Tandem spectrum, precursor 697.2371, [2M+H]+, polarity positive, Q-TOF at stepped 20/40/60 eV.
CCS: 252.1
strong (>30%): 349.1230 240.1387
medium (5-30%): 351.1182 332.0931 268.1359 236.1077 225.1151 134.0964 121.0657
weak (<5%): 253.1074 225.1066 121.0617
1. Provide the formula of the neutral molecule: C17H20N2O4S
2. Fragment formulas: 240.1387 C16H18NO+; 236.1077 C16H14NO+; 134.0964 C9H12N+; 121.0657 C8H9O+
3. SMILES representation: c1(C)c(C)cc(S(N)(=O)=O)cc1NC(=O)Cc1ccccc1OC
